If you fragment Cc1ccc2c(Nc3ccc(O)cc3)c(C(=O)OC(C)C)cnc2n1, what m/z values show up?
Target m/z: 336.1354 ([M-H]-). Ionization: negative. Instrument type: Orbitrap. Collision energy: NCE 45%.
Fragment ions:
247.075(2%),248.082(100%),249.090(20%),250.098(75%),275.069(10%),276.077(25%),293.080(4%),336.135(4%)
